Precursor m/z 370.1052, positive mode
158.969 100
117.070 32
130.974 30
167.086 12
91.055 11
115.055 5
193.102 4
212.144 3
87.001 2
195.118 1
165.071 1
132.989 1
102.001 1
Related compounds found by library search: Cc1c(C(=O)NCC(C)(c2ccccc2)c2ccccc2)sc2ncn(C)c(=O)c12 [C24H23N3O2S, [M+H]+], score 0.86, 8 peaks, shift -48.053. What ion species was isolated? [M+H]+. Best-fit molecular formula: C19H19N3OS2. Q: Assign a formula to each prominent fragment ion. 193.102 C15H13+, 167.086 C13H11+, 158.969 C4H3N2OS2+, 130.974 C3H3N2S2+, 117.070 C9H9+, 115.055 C9H7+, 91.055 C7H7+. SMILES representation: O=C(CSc1nncs1)NCCC(c1ccccc1)c1ccccc1. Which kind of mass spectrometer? Bruker timsTOF Pro 2. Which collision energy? 40 eV. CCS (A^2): 189.5.
